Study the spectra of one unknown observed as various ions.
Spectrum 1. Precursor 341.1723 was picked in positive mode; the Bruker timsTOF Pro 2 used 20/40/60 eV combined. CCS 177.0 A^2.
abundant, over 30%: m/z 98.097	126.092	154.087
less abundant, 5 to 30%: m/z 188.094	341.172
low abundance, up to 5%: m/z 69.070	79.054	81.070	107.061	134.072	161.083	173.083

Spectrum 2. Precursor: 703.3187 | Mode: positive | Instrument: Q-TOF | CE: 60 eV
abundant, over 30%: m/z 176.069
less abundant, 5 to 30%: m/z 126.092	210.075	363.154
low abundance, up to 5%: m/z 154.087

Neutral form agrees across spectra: 340.1650 from 341.1723 as [M+H]+, 340.1647 from 703.3187 as [2M+Na]+.
1. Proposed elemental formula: C17H20N6O2
2. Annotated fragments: from the [M+H]+ precursor, 188.094 C9H10N5+; 134.072 C7H8N3+; 126.092 C7H12NO+; 98.097 C6H12N+; 81.070 C6H9+
3. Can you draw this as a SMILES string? c1(C)cc(C)nc2c(-c3noc(CN4CCCCCC4=O)n3)cnn12
